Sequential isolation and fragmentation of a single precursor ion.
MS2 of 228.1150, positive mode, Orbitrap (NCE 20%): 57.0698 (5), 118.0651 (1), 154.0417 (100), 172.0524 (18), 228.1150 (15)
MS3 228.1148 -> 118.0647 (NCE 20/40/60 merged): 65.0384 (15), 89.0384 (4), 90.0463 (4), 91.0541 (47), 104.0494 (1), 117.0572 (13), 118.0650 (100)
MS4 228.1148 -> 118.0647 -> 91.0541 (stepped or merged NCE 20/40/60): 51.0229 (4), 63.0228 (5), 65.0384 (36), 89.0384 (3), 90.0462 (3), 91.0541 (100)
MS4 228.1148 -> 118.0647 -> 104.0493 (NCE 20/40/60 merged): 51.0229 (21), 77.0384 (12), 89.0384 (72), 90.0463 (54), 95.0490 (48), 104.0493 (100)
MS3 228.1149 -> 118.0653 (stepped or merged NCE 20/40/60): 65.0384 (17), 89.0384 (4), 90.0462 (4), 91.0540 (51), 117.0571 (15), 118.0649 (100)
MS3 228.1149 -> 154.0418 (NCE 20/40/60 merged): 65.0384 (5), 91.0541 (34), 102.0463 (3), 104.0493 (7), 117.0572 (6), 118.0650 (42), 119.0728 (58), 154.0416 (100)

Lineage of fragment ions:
C12H19ClNO+ -(C4H11ClO)-> C8H8N+ -(CHN)-> C7H7+
C12H19ClNO+ -(C4H11ClO)-> C8H8N+ -(CH2)-> C7H6N+
C12H19ClNO+ -(C4H10O)-> C8H9ClN+
{"adduct": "[M+H]+", "formula": "C12H18ClNO", "smiles": "CC(C)(C)NCC(O)c1ccccc1Cl"}
